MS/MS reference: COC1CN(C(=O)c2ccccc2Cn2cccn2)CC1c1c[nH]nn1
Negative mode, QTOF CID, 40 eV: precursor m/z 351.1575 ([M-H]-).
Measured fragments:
(67.030 1.00) (106.041 0.19) (118.041 0.22) (123.044 0.25) (132.046 0.18) (135.068 0.16) (251.094 0.16) (319.133 0.51)
